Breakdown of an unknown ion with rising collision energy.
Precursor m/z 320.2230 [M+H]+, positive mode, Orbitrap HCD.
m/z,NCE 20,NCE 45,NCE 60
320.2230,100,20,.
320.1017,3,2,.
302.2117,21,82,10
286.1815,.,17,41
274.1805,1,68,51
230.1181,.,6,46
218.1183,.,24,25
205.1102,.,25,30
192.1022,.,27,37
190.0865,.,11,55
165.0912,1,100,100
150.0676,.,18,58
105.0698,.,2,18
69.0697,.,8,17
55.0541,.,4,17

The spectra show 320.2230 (C19H30NO3+) as the strongest signal at low energy, with 165.0912 (C10H13O2+) taking its place at high energy.
{"formula": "C19H29NO3", "smiles": "COc1cc2c(cc1OC)C1CC(O)C(CC(C)C)CN1CC2"}
